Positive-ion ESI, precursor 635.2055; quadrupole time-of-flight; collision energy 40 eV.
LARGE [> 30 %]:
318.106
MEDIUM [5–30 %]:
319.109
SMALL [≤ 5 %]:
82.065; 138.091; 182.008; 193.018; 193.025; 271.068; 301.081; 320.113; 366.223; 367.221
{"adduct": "[2M+H]+", "formula": "C13H14F3N3O3", "smiles": "O=C1CCC2CN(C(=O)c3coc(C(F)(F)F)n3)CCC2N1"}
